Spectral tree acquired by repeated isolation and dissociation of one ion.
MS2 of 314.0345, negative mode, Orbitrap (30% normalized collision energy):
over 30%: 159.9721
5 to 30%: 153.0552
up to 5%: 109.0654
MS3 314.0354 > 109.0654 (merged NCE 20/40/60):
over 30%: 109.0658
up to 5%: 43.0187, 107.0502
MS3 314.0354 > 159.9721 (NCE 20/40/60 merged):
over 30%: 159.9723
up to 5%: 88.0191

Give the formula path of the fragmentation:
C14H14Cl2NO3- -(C7H5Cl2NO2)-> C7H9O-
C14H14Cl2NO3- -(C8H10O3)-> C6H4Cl2N-
{"adduct": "[M-H]-", "formula": "C14H15Cl2NO3", "name": "(1R,2S)-VU0155041", "smiles": "O=C(O)C1CCCCC1C(=O)Nc1cc(Cl)cc(Cl)c1"}
